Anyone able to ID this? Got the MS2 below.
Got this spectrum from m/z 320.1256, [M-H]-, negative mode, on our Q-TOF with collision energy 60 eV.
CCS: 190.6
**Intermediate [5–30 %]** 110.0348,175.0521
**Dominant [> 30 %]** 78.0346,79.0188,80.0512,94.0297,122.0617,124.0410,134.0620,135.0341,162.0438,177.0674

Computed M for [M-H]-: 320.1256 + 1.0073 = 321.1329
Elemental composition C15H19N3O5 (+1.3 ppm, RDBE 8), picked from 40 formulas within 10 ppm.
Annotated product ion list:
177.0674 C9H9N2O2-, loss of C6H9NO3
162.0438 C8H6N2O2-, loss of C7H12NO3
134.0620 C8H8NO-, loss of C7H10N2O4
124.0410 C6H6NO2-, loss of C9H12N2O3
94.0297 C5H4NO-, loss of C10H14N2O4
80.0512 C5H6N-, loss of C10H12N2O5
78.0346 C5H4N-, loss of C10H14N2O5
These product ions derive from Cc1cc(C(=O)NC(C)c2nc(C(C)(C)C)no2)oc1C(=O)O, molecular formula C15H19N3O5.
